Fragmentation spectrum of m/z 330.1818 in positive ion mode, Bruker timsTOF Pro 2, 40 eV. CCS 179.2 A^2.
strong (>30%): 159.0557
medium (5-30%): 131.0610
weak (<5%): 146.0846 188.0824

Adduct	[M+H]+
Neutral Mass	329.1739
Candidate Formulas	C10H25ClFN7O2 (+0.9 ppm), C18H23N3O3 (+1.8 ppm), C13H23F4N3O2 (+5.7 ppm), C18H23F4N (-6.5 ppm); 36 CHNOPSFCl formulas within 10 ppm
Formula	C18H23N3O3
Fragments	188.0824 C10H10N3O+; 159.0557 C9H7N2O+; 131.0610 C8H7N2+
Smiles	O=C(c1ccc2c(c1)ncn2C)N1CCCC(C(C)(C)C(=O)O)C1
